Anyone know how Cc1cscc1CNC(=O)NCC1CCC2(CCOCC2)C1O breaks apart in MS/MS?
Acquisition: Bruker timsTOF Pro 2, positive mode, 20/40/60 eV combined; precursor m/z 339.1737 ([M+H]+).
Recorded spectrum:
BIG PEAKS (> 30 %): 339.175 [C17H27N2O3S+]; 186.150 [C10H20NO2+]; 111.027 [C6H7S+]. MID-SIZE PEAKS (5–30 %): 321.165 [C17H25N2O2S+]; 168.139 [C10H18NO+]; 151.113 [C10H15O+]; 128.054 [C6H10NS+]; 107.087 [C8H11+]; 105.071 [C8H9+]; 91.055 [C7H7+]. SMALL PEAKS (≤ 5 %): 223.145 [C12H19N2O2+]; 171.060 [C7H11N2OS+]; 133.102 [C10H13+]; 121.102 [C9H13+]; 93.071 [C7H9+]; 79.056 [C6H7+]; 77.040 [C6H5+].
CCS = 180.4
